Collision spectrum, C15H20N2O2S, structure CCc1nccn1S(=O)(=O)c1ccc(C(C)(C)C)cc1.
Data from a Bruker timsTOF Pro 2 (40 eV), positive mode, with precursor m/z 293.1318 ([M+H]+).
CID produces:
'77.040','0.06' = C6H5+
'79.055','0.05' = C6H7+
'91.055','0.72'
'93.071','0.09'
'103.056','0.05'
'105.071','1.00'
'107.086','0.03'
'115.055','0.09' = C9H7+
'117.071','0.10' = C9H9+
'118.079','0.14' = C9H10+
'131.086','0.18' = C10H11+
'133.102','0.84' = C10H13+
'151.112','0.03'
'161.108','0.22'
